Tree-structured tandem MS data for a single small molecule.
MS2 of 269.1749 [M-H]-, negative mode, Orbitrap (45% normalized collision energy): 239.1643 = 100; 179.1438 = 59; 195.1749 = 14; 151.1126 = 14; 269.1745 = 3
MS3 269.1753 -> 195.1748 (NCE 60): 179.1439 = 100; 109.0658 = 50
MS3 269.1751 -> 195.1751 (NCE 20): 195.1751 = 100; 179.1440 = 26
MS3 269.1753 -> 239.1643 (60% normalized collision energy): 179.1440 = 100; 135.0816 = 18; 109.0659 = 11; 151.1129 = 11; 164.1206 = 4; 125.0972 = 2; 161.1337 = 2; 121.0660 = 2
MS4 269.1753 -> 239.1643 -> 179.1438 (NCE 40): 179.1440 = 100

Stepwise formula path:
C15H25O4- -(C2H2O3)-> C13H23O-
C15H25O4- -(C2H2O3)-> C13H23O-
C15H25O4- -(CH2O)-> C14H23O3- -(C2H4O2)-> C12H19O-
Formula: C15H26O4
SMILES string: CC1CCC2C(C)(C)CC(C)(CO)C2(O)C1C(=O)O
